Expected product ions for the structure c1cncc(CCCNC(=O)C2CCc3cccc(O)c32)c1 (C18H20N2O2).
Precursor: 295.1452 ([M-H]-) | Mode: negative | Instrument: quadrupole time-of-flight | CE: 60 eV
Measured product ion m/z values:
<102.0474, 10.0> (C8H6-); <103.0553, 19.9> (C8H7-); <107.0500, 2.5> (C7H7O-); <130.0428, 100.0> (C9H6O-); <131.0507, 85.4> (C9H7O-); <133.0664, 55.1> (C9H9O-); <156.0460, 2.4> (C10H6NO-); <159.0455, 2.7> (C10H7O2-)
Ion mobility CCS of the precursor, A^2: 170.0
